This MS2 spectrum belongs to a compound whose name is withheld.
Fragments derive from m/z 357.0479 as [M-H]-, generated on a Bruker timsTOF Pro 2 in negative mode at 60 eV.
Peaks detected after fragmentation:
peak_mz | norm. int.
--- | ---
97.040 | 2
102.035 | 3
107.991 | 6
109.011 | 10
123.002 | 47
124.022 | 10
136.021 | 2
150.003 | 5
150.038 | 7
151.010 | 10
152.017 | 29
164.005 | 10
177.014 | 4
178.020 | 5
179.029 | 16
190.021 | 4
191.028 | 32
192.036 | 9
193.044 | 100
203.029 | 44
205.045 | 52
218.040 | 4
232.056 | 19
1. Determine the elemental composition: C16H14N4O2S2
2. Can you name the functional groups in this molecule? thiophene; pyrimidine
3. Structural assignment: [nH]1c(CCc2nc(-c3cccs3)no2)nc(=O)c2c(C)c(C)sc12
